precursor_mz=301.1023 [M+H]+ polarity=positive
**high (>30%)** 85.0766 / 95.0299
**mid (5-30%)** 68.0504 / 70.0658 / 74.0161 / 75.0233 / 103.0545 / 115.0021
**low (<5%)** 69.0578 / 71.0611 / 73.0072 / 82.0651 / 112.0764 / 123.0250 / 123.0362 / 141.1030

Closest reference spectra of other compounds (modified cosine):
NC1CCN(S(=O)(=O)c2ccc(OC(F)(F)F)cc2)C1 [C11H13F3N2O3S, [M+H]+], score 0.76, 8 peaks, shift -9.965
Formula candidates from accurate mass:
C13H15ClF2N4 (-1.0 ppm), C13H17FN2O3S (+2.1 ppm), C10H16ClF3N4O (-4.8 ppm), C11H21ClO7 (-8.5 ppm); 47 CHNOPSFCl formulas within 10 ppm
Which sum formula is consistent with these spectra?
C13H17FN2O3S
Which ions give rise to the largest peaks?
95.0299 C6H4F+, 85.0766 C4H9N2+, 75.0233 C6H3+, 70.0658 C4H8N+, 68.0504 C4H6N+
Identify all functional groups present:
amide, sulfone, primary amine, benzene ring, pyrrolidine, aryl fluoride
Structure, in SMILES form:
CC(C(=O)N1CCC(N)C1)S(=O)(=O)c1ccc(F)cc1
Compound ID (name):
1-[(3R)-3-aminopyrrolidin-1-yl]-2-(4-fluorobenzenesulfonyl)propan-1-one
MS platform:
Bruker timsTOF Pro 2
Collision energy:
60 eV
CCS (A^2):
166.6
